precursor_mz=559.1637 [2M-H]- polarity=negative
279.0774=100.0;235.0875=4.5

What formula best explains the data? C16H12N2O3
Fragment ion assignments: 279.0774 C16H11N2O3-, 235.0875 C15H11N2O-
What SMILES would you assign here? O=C(O)c1cccc(C(=O)Nc2ccc3[nH]ccc3c2)c1
Library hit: 3-[(1H-indol-5-yl)carbamoyl]benzoic acid
MS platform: Bruker timsTOF Pro 2
Energy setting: 20 eV
CCS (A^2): 232.8
